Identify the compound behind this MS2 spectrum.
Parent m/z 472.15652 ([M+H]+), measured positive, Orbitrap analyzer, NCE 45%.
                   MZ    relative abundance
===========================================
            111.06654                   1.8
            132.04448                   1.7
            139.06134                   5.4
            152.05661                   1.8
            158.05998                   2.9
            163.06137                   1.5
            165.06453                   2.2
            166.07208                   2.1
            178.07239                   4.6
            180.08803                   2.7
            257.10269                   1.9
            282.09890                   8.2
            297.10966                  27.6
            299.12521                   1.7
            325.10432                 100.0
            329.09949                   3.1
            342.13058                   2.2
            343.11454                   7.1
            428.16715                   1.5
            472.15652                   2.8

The [M+H]+ assignment implies a neutral mass of 472.15652 - 1.0073 = 471.1492 Da.
For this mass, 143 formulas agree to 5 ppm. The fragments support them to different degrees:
C22H26N5O3PS -0.3 ppm, 100%
C21H22FN7O3S +0.8 ppm, 100%
C20H29N3O6S2 -1.1 ppm, 99%
C15H28Cl2FN9OS -1.3 ppm, 98%
C20H21N7O7 -2.1 ppm, 100%
Tie-break: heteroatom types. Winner C20H21N7O7 (-2.1 ppm, RDBE 14); runner-up C22H26N5O3PS needs more element kinds.
Key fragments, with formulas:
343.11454 C15H15N6O4+, loss of pyroglutamic acid (C5H7NO3)
325.10432 C15H13N6O3+, loss of C5H9NO4
297.10966 C14H13N6O2+, loss of C6H9NO5
282.09890 C14H12N5O2+, loss of C6H10N2O5
178.07239 C7H8N5O+, loss of C13H14N2O6
139.06134 C5H7N4O+, loss of C15H15N3O6
Bond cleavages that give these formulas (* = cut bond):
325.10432 *C(=O)c1ccc(N2CC3CNc4[nH]c(N)nc(=O)c4N3C2=O)cc1
297.10966 *c1ccc(N2CC3CNc4[nH]c(N)nc(=O)c4N3C2=O)cc1
282.09890 *c1ccc(N2CC3CNc4[nH]c(*)nc(=O)c4N3C2=O)cc1
178.07239 *CC1CNc2[nH]c(N)nc(=O)c2N1*
We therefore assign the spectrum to Nc1nc(=O)c2c([nH]1)NCC1CN(c3ccc(C(=O)NC(CCC(=O)O)C(=O)O)cc3)C(=O)N21, a compound of formula C20H21N7O7.
